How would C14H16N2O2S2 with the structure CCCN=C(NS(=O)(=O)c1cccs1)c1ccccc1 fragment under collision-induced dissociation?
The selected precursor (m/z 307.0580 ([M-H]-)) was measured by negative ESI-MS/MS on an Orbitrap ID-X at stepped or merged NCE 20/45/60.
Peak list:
pk 307.058 91, pk 146.957 13, pk 140.053 26, pk 96.999 100, pk 82.995 47
